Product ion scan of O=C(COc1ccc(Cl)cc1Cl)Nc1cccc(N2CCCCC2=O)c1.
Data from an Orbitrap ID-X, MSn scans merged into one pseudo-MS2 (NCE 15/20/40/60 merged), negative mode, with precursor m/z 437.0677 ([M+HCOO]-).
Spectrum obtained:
>30%: 160.957 [C6H3Cl2O-] / 391.062 [C19H17Cl2N2O3-]
5-30%: 124.980 [C6H2ClO-]
<5%: 89.003 [C6HO-] / 190.087 [C11H12NO2-] / 333.057 [C17H15Cl2N2O-]
